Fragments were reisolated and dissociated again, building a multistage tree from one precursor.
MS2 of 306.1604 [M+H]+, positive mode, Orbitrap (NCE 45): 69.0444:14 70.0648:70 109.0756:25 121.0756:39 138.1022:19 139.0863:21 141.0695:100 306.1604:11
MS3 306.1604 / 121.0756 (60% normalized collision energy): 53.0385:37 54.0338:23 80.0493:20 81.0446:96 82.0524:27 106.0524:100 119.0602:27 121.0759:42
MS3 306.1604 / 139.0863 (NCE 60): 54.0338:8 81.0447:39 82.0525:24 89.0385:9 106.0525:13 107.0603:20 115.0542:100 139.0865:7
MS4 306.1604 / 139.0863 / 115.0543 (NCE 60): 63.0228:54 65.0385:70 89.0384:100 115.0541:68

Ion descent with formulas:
C19H20N3O+, minus C12H11NO gives C7H9N2+
Q: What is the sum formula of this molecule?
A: C19H19N3O
Q: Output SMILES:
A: O=C(Cc1cccc2ccccc12)N1CC(Cn2ccnc2)C1
